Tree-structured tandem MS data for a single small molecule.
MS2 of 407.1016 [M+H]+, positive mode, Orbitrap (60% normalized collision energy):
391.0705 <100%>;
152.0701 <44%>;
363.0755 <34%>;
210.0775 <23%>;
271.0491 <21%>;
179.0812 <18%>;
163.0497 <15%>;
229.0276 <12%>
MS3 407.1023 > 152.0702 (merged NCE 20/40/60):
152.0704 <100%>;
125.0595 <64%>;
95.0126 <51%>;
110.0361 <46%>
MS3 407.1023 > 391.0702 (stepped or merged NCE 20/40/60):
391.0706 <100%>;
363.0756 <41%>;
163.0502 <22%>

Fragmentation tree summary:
C20H16ClN6O2+ -(CH4)-> C19H12ClN6O2+
Formula: C20H15ClN6O2
Smiles: COc1ccc(-c2nc3c4cnn(-c5ccccc5Cl)c4ncn3n2)cc1OC
